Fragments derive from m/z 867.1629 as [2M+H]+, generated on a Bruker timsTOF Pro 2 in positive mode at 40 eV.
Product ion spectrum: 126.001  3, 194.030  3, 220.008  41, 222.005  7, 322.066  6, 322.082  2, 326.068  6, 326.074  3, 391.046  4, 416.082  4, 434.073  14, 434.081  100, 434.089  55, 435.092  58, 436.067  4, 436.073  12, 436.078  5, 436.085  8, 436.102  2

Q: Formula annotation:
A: C19H19N3O5S2
Q: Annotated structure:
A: Cc1ccc(S(=O)(=O)N(C)C)cc1NC(=O)c1ccc(NC(=O)c2ccco2)s1
Q: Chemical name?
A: N-(5-{[5-(dimethylsulfamoyl)-2-methylphenyl]carbamoyl}thiophen-2-yl)furan-2-carboxamide
